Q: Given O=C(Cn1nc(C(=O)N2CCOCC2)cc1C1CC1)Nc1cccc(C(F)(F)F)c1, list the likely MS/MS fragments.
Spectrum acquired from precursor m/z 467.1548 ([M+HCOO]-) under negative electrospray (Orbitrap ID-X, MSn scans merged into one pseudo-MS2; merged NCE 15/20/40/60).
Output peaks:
strong (>30%): 421.1491 147.0562
medium (5-30%): 308.1011 306.0854 186.0168 160.0376 132.0328 44.9976
